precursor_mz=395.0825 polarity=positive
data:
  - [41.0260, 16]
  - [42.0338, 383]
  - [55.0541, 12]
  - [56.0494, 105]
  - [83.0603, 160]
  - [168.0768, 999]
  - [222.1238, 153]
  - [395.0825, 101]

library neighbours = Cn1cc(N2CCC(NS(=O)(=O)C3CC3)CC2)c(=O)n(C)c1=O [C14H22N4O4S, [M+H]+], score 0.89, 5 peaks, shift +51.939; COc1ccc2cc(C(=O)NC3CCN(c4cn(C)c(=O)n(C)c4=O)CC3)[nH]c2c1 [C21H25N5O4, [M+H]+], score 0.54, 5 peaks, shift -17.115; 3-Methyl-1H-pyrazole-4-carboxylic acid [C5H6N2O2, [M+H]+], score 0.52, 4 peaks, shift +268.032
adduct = [M+H]+
formula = C15H19BrN6O2
fragments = 222.1238 C11H16N3O2+, 168.0768 C7H10N3O2+, 83.0603 C4H7N2+, 56.0494 C3H6N+, 42.0338 C2H4N+
rdbe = 9
groups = piperidine, pyrimidine, aryl bromide
smiles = Cn1cc(N2CCC(Nc3ncc(Br)cn3)CC2)c(=O)n(C)c1=O
name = 5-{4-[(5-bromopyrimidin-2-yl)amino]piperidin-1-yl}-1,3-dimethyl-1,2,3,4-tetrahydropyrimidine-2,4-dione
instrument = Orbitrap ID-X, MSn scans merged into one pseudo-MS2
collision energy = merged NCE 20/30/40/60
